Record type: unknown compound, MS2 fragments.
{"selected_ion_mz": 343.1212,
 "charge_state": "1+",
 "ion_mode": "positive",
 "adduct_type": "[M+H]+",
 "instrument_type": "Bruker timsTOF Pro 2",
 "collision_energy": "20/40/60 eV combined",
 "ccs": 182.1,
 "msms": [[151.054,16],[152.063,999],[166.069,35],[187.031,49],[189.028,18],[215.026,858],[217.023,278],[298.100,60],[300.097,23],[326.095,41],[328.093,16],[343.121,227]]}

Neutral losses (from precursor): H3N (ammonia) to 326.095, CH3NO (formamide (or NH3 + CO)) to 298.100
Assigned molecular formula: C19H19ClN2O2
Write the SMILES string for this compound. NC(=O)C1CCN(C(=O)c2cc(-c3ccccc3)ccc2Cl)CC1
